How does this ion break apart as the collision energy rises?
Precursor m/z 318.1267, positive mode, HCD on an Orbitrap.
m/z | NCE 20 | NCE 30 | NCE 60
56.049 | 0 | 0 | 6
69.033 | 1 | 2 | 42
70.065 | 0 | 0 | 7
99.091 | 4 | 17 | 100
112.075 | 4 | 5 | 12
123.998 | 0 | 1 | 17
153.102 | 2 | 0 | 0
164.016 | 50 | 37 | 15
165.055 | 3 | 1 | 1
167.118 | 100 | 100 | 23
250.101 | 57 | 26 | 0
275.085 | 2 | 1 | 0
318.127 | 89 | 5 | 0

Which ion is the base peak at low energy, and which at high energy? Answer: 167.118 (C9H15N2O+) and 99.091 (C5H11N2+), respectively.
adduct: [M+H]+
fragments: 250.101 C12H16N3OS+; 167.118 C9H15N2O+; 164.016 C8H6NOS+; 112.075 C6H10NO+; 99.091 C5H11N2+; 69.033 C4H5O+
formula: C16H19N3O2S
smiles: O=C(C1CC1)N1CCN(Cc2nc(-c3ccco3)cs2)CC1
